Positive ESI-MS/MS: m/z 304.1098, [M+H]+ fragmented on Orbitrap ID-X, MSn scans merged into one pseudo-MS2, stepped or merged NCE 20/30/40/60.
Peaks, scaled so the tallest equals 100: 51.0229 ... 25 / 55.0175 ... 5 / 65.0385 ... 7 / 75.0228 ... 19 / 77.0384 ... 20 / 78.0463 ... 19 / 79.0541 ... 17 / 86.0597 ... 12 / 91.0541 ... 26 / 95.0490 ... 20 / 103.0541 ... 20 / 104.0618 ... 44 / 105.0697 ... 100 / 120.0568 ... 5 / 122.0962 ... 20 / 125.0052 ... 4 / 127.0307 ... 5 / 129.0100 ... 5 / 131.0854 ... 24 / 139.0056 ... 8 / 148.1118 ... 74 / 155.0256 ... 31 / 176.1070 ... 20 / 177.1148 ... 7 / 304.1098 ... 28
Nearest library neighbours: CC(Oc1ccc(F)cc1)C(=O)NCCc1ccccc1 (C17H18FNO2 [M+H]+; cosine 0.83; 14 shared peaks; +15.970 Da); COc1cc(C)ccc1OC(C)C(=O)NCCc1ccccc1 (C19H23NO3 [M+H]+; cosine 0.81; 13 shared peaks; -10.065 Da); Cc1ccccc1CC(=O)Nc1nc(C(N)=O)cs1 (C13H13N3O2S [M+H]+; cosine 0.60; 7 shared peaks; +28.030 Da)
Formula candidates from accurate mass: C17H18ClNO2 (-0.3 ppm), C9H22ClN3O4S (+1.9 ppm), C13H16F3N3S (+2.7 ppm), C11H13N9S (+3.5 ppm), C10H15ClFN7O (+4.8 ppm); 21 CHNOPSFCl formulas within 5 ppm
Which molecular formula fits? C17H18ClNO2
Write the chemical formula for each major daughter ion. 148.1118 C10H14N+, 105.0697 C8H9+, 104.0618 C8H8+
Proposed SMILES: CC(Oc1ccccc1Cl)C(=O)NCCc1ccccc1
What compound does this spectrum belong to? 2-(2-chlorophenoxy)-N-(2-phenylethyl)propanamide
